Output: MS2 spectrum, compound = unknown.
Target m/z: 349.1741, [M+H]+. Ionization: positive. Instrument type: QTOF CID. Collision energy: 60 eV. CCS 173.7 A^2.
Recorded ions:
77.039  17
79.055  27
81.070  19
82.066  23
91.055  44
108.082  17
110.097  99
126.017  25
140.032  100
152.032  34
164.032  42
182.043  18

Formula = C16H23F3N2O3
Smiles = C=CCCC(=O)N1CCC(C2OCCC2NC(=O)C(F)(F)F)CC1
Name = rac-2,2,2-trifluoro-N-[(2R,3S)-2-[1-(pent-4-enoyl)piperidin-4-yl]oxolan-3-yl]acetamide
